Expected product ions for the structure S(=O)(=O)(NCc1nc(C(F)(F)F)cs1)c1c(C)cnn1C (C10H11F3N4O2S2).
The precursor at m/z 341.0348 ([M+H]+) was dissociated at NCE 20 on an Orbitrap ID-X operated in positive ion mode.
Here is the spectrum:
- low (0-5%): 181.0042 [C5H4F3N2S+] 262.0618
- mid (5-30%): 143.0273 [C5H7N2OS+] 159.0222 [C5H7N2O2S+] 177.0328 184.0038 244.9660 [C5H4F3N2O2S2+] 341.0342 [C10H12F3N4O2S2+]
- high (30-100%): 97.0759 [C5H9N2+]
